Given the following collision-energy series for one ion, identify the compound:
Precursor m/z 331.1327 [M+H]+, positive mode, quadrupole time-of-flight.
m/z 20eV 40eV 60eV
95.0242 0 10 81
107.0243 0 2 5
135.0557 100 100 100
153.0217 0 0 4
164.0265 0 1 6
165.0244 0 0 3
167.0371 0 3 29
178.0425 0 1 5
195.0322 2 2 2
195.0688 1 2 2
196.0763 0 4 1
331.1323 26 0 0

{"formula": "C17H19ClN4O", "smiles": "CN1CCCN(C(=O)c2cnn(C3CC3)c2)c2cc(Cl)ccc21", "name": "7-chloro-5-(1-cyclopropyl-1H-pyrazole-4-carbonyl)-1-methyl-2,3,4,5-tetrahydro-1H-1,5-benzodiazepine"}
